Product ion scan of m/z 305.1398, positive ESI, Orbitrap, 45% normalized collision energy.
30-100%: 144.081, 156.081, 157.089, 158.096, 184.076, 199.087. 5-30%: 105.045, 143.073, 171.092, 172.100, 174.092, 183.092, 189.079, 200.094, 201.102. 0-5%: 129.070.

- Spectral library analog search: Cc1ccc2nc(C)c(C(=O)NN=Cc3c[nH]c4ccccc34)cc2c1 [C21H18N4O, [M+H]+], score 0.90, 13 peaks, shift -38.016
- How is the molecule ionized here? [M+H]+
- Molecule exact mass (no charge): 304.1324
- Candidate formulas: C18H16N4O (+0.4 ppm), C10H18ClFN8 (-0.6 ppm), C12H23F3O3S (+1.7 ppm), C18H24S2 (+1.9 ppm), C9H22ClFN4O4 (+3.8 ppm); 18 CHNOPSFCl formulas within 5 ppm
- State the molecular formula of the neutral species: C18H16N4O
- Major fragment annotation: 199.087 C12H11N2O+; 157.089 C11H11N+; 156.081 C11H10N+
- Structure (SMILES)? Cc1ccc2nc(C)c(C(=O)NN=Cc3cccnc3)cc2c1
